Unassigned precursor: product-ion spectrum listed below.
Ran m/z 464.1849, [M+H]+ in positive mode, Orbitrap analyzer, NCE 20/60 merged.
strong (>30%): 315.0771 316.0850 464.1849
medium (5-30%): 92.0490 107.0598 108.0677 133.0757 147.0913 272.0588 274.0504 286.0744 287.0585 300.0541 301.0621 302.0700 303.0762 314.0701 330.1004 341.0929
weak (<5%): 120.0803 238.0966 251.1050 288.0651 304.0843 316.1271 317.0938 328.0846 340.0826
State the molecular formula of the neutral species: C25H26ClN5O2
Compound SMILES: COc1cc(OC)c(-c2cn3ccc(N4CCC(NCc5ccncc5)C4)cc3n2)cc1Cl
